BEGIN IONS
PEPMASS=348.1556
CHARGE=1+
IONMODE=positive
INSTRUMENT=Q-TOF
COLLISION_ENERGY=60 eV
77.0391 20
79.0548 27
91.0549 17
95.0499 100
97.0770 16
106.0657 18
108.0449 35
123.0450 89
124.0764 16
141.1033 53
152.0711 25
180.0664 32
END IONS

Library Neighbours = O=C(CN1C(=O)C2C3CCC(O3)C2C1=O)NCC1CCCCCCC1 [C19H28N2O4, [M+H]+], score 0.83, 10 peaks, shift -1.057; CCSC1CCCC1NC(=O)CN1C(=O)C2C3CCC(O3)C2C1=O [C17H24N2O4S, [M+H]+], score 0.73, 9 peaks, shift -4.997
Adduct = [M+H]+
Candidate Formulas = C16H27FNO2PS (-0.3 ppm), C17H21N3O5 (+0.6 ppm), C11H22N7O4P (+3.6 ppm), C10H24ClF2N7S (+3.7 ppm); 61 CHNOPSFCl formulas within 10 ppm
Formula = C17H21N3O5
Smiles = O=C(CN1C(=O)C2C3CCC(O3)C2C1=O)N1CCN2C(=O)CCC2C1
